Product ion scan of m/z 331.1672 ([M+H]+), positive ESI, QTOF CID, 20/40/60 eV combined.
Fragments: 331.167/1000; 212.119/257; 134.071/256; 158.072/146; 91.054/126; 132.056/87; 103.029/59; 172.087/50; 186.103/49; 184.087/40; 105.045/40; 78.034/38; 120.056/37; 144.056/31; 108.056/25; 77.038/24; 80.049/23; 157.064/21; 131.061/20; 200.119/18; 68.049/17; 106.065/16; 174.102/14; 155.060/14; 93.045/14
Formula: C19H18N6. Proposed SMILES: N#Cc1cccnc1NC1CCc2nnc(Cc3ccccc3)n2C1.
